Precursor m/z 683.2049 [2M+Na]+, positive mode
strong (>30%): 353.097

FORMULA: C14H22N2O3S2
INSTRUMENT: Bruker timsTOF Pro 2
COLLISION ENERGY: 20 eV
CCS: 254.6
